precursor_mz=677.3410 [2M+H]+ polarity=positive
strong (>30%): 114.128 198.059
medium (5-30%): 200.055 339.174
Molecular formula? C17H26N2O3S
Groups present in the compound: amide; sulfone; aniline nitrogen; benzene ring; long alkyl chain
Annotation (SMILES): CCS(=O)(=O)c1ccc(NCC(=O)N2CCCCCCC2)cc1
Which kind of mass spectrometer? Bruker timsTOF Pro 2
Which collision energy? 60 eV
Collision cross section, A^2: 265.8
